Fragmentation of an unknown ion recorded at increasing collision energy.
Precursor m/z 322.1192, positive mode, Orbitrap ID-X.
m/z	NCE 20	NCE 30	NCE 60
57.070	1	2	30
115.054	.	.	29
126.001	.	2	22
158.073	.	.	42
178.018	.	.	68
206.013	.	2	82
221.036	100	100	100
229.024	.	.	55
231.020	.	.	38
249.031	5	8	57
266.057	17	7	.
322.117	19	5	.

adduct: [M+H]+
formula: C17H20ClNO3
smiles: COc1ccc(-c2ccc(CNCC3CCCO3)o2)cc1Cl
name: 1-[5-(3-chloro-4-methoxyphenyl)furan-2-yl]-N-(tetrahydrofuran-2-ylmethyl)methanamine
